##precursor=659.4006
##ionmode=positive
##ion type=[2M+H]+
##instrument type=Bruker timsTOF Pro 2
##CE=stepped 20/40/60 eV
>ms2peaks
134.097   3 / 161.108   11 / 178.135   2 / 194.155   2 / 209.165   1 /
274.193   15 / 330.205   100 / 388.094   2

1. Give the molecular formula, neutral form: C16H23N7O
2. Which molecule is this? 2-cyclobutyl-N-[(5-methyl-1-{[1,2,3,4]tetrazolo[1,5-b]pyridazin-6-yl}pyrrolidin-3-yl)methyl]acetamide
3. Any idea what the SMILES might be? n1nnn2nc(N3CC(CNC(=O)CC4CCC4)CC3C)ccc12
